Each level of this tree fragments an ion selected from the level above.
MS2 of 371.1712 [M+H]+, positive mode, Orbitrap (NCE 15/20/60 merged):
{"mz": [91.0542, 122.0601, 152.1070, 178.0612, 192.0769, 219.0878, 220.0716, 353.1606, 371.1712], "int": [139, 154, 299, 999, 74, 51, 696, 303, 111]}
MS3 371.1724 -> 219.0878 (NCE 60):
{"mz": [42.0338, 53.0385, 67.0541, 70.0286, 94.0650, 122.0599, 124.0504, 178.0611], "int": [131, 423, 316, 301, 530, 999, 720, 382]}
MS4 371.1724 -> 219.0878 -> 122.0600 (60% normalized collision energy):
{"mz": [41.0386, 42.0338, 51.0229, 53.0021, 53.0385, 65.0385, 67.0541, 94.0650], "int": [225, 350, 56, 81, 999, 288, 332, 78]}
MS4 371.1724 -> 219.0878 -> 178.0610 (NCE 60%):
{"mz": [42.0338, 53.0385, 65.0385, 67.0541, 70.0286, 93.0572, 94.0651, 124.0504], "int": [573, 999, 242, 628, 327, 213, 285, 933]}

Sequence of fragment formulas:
C19H23N4O4+ -(C9H12O2)-> C10H11N4O2+ -(C2H3N)-> C8H8N3O2+
Question: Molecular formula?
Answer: C19H22N4O4
Question: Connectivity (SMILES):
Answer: OCC(Cc1ccccc1)NC(=O)CCc1c(C)[nH]c2cc(=O)[nH]n2c1=O
Question: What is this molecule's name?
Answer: N-(1-benzyl-2-hydroxy-ethyl)-3-(5-methyl-2,7-dioxo-1,4-dihydropyrazolo[1,5-a]pyrimidin-6-yl)propanamide
